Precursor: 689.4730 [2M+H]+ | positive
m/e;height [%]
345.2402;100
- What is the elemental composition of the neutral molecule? C18H28N6O
- For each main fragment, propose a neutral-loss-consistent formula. 345.2402 C18H29N6O+
- Instrument: Bruker timsTOF Pro 2
- Energy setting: 20 eV
- CCS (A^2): 263.1
